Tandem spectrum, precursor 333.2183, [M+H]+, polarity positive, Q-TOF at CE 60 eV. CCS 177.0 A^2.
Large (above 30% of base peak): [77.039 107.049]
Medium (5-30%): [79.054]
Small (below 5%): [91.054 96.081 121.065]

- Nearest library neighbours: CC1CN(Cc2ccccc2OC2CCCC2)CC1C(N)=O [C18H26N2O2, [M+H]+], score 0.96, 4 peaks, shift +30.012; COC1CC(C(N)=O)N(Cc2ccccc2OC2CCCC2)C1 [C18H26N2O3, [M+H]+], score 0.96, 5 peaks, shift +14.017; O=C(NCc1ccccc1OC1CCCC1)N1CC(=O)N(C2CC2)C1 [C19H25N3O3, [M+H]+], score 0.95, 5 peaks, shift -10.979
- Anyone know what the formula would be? C19H28N2O3
- Exercise: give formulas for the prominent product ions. 107.049 C7H7O+, 79.054 C6H7+, 77.039 C6H5+
- Structure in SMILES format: NC(=O)CC1(O)CCCN(Cc2ccccc2OC2CCCC2)C1
